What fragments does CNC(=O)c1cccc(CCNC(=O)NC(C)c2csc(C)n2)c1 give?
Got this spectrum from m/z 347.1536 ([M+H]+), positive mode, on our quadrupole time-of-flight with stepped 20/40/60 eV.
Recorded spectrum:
BIG PEAKS, 30-100%: 126.038 [C6H8NS+] | MID-SIZE PEAKS, 5-30%: 85.011; 143.064 [C6H11N2S+]; 179.118 [C10H15N2O+]; 205.098 [C11H13N2O2+] | SMALL PEAKS, 0-5%: 148.076 [C9H10NO+]; 162.092 [C10H12NO+]; 169.043 [C7H9N2OS+]
CCS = 173.3
